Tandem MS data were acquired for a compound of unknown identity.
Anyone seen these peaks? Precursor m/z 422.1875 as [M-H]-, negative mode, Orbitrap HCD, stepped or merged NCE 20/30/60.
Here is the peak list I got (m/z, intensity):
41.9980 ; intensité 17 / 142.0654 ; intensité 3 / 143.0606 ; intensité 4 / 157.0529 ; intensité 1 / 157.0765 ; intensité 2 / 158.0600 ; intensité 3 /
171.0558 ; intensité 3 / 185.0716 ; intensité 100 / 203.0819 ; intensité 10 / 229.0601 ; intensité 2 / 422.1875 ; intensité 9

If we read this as [M-H]-, the neutral should be 422.1875 + 1.0073 = 423.1948 Da.
Within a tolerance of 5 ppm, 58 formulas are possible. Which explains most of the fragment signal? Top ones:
C18H27FN7O2P 0.0 ppm, 100%
C27H25N3O2 +0.2 ppm, 98%
C17H23F2N9O2 +1.2 ppm, 100%
C19H29N5O4S +1.8 ppm, 100%
C24H26FN3O3 -2.5 ppm, 100%
Coverage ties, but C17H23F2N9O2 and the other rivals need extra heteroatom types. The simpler C27H25N3O2 is right (+0.2 ppm; RDBE 17).
Interpretation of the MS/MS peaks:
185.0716 C11H9N2O-, loss of C16H15NO
171.0558 C10H7N2O-, loss of C17H17NO
143.0606 C9H7N2-, loss of C18H17NO2
41.9980 CNO-, loss of C26H24N2O; cyanate
Portions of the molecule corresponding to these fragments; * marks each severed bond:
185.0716 *Cn1cnc(-c2ccccc2)cc1=O
171.0558 *n1cnc(-c2ccccc2)cc1=O
Answer: C27H25N3O2, O=C(Cn1cnc(-c2ccccc2)cc1=O)NCCC(c1ccccc1)c1ccccc1
